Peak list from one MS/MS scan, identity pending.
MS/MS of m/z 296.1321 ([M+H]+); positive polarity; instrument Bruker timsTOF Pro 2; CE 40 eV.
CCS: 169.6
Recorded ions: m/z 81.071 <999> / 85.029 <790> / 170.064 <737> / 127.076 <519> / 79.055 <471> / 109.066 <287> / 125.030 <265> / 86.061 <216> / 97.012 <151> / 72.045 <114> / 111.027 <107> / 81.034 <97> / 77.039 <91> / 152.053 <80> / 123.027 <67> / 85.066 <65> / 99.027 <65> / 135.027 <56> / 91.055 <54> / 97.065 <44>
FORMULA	C15H21NO3S
SMILES	O=C(CCC1CCCO1)N1CCOC(c2cccs2)C1
